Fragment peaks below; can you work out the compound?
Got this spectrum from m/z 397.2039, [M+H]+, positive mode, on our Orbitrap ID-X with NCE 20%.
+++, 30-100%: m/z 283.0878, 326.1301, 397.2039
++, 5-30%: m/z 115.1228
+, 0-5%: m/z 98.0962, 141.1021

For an [M+H]+ ion, the uncharged species has mass 397.2039 - 1.0073 = 396.1966 Da.
Elemental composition C22H25FN4O2 (+1.2 ppm, RDBE 12), picked from 39 formulas within 5 ppm.
Product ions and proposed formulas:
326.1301 C18H17FN3O2+, loss of pyrrolidine (C4H9N)
283.0878 C16H12FN2O2+, loss of C6H14N2
115.1228 C6H15N2+, loss of C16H11FN2O2
98.0962 C6H12N+, loss of C16H14FN3O2
Final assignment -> Toceranib, C22H25FN4O2, Cc1[nH]c(C=C2C(=O)Nc3ccc(F)cc32)c(C)c1C(=O)NCCN1CCCC1
